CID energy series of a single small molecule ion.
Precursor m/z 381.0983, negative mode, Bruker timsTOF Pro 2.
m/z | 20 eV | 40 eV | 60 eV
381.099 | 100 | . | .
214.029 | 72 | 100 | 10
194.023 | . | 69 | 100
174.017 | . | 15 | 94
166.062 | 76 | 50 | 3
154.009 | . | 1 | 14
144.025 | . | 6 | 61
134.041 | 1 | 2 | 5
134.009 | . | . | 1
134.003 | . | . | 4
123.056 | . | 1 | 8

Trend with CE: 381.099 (C17H13F4N4O2-) dominant early, 194.023 (C10H3F3N-) dominant late.
Adduct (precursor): [M-H]-
MS2 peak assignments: 214.029 C10H4F4N-, 194.023 C10H3F3N-, 166.062 C7H8N3O2-, 144.025 C9H3FN-
Formula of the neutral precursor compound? C17H14F4N4O2
Q: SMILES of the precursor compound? O=C(NC(c1c[nH]c2cccc(F)c12)C(F)(F)F)c1cn2c(n1)COCC2
Which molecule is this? N-[2,2,2-trifluoro-1-(4-fluoro-1H-indol-3-yl)ethyl]-5H,6H,8H-imidazo[2,1-c][1,4]oxazine-2-carboxamide
